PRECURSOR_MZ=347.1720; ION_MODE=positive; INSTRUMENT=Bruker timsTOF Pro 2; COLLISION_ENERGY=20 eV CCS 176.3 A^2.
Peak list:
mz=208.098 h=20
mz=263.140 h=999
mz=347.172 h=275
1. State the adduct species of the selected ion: [M+H]+
2. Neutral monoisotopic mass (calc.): 346.1641
3. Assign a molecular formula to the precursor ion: C17H23N4O4+
4. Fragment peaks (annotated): 263.140 C14H19N2O3+
5. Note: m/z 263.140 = C14H19N2O3+
6. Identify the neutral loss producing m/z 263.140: C3H4N2O
7. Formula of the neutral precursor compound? C17H22N4O4
8. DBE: 9
9. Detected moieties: amide, methoxy, tertiary amine, benzene ring, piperazine
10. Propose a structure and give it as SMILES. c1cccc(OC)c1OCC(=O)N1CCN(Cc2noc(C)n2)CC1
